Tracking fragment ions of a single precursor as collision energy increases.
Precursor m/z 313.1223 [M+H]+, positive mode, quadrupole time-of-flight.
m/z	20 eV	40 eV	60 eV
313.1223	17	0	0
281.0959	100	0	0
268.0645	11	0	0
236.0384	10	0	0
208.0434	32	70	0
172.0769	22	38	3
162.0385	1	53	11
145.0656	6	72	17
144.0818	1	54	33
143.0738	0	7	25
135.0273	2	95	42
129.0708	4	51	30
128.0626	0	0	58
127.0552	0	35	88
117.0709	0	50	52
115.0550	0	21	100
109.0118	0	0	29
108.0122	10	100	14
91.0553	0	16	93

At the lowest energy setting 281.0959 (C13H17N2O3S+) is the base peak; at the highest, 115.0550 (C9H7+) is.
Fragments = 281.0959 C13H17N2O3S+; 268.0645 C12H14NO4S+; 236.0384 C11H10NO3S+; 208.0434 C10H10NO2S+; 172.0769 C11H10NO+; 162.0385 C9H8NS+; 145.0656 C10H9O+; 144.0818 C10H10N+
Formula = C14H20N2O4S
Name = methyl (3S,4R)-1-(dimethylsulfamoyl)-4-phenylpyrrolidine-3-carboxylate
Smiles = COC(=O)C1CN(S(=O)(=O)N(C)C)CC1c1ccccc1
